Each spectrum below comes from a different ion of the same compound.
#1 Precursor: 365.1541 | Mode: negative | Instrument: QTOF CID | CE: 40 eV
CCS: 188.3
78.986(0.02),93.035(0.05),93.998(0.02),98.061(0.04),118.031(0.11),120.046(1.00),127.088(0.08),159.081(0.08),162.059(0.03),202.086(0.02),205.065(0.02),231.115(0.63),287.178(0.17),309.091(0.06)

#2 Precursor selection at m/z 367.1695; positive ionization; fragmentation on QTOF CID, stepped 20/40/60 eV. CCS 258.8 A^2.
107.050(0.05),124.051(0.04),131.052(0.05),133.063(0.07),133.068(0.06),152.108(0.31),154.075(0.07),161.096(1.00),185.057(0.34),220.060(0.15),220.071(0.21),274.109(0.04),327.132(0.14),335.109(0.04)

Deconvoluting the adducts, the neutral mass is 366.1614 from 365.1541 as [M-H]-; 366.1622 from 367.1695 as [M+H]+.
Q: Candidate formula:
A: C18H26N2O4S
Q: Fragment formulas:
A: from the [M-H]- precursor, 287.178 C17H23N2O2-, 231.115 C13H15N2O2-, 127.088 C6H11N2O-, 120.046 C7H6NO-, 118.031 C7H4NO-
Q: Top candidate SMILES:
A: CC1(C)CC(NC(=O)C2CCCN(S(C)(=O)=O)C2)c2ccccc2O1
